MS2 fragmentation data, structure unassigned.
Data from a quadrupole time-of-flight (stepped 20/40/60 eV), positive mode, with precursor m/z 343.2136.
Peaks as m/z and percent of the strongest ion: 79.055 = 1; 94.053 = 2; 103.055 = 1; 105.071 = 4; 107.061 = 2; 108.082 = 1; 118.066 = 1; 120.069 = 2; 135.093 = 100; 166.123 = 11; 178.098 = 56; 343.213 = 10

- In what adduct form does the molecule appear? [M+H]+
- How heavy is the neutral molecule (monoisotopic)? 342.2056
- What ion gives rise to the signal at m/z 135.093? C8H11N2+
- Single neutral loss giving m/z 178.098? C10H15NO
- Elemental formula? C19H26N4O2
- Write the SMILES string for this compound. COc1ccccc1CCN(C)C(=O)NCc1cn2c(n1)CCCC2
